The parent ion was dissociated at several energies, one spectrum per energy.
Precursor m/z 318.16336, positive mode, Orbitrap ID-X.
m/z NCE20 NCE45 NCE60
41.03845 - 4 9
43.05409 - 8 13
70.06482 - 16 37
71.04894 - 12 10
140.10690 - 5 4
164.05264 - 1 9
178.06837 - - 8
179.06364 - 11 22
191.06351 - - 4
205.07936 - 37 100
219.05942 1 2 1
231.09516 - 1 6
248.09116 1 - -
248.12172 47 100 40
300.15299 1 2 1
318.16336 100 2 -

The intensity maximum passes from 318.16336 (C17H24N3OS+) at low energy to 205.07936 (C11H13N2S+) at high energy.
PRECURSOR_TYPE: [M+H]+
Top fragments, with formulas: 248.12172 C13H18N3S+; 205.07936 C11H13N2S+; 179.06364 C9H11N2S+; 71.04894 C4H7O+; 70.06482 C4H8N+; 43.05409 C3H7+
Predicted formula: C17H23N3OS
Putative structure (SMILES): N1(C(=O)CCC)CCN(c2nc3cc(C)cc(C)c3s2)CC1
